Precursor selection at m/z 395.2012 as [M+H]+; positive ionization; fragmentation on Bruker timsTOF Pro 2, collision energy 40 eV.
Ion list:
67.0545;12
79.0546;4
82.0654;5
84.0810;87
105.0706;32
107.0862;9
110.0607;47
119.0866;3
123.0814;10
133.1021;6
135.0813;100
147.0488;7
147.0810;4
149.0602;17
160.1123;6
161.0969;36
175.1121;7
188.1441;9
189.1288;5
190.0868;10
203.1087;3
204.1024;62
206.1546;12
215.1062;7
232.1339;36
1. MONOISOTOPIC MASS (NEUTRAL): 394.1926
2. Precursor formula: C20H31N2O4S+
3. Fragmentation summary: 204.1024 C12H14NO2+, 135.0813 C9H11O+, 84.0810 C5H10N+
4. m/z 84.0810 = C5H10N+
5. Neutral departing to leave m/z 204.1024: C8H17NO2S
6. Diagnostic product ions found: 84.0810 = tetrahydropyridinium (piperidine type)
7. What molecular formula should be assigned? C20H30N2O4S
8. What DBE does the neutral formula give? 7
9. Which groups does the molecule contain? urea; benzene ring; piperidine
10. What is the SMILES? Cc1ccc(OC2CCN(C(=O)NCC3(CS(C)(=O)=O)CC3)CC2)cc1C
